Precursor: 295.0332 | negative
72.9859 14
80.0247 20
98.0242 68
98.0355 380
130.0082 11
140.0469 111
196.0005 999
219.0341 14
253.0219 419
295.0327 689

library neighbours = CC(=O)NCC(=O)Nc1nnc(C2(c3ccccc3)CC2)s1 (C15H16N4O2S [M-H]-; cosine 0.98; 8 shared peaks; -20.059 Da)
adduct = [M-H]-
formula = C11H12N4O2S2
fragments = 253.0219 C9H9N4OS2-, 196.0005 C7H6N3S2-, 98.0242 C4H4NO2-
neutral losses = C2H2O (ketene) to 253.0219
smiles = CC(=O)NCC(=O)Nc1nc(-c2sccc2C)ns1
instrument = Bruker timsTOF Pro 2
collision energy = stepped 20/40/60 eV
ccs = 170.1
